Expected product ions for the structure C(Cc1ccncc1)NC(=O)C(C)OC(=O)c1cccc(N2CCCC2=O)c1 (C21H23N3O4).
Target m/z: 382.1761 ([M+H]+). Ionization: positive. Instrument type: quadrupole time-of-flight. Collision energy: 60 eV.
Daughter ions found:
- 104.0499	60 <C7H6N+>
- 106.0654	1000 <C7H8N+>
- 115.0543	62 <C9H7+>
- 117.0578	65 <C8H7N+>
- 132.0451	94 <C8H6NO+>
- 132.0813	62 <C9H10N+>
- 160.0763	533 <C10H10NO+>
- 188.0713	141 <C11H10NO2+>
CCS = 183.3
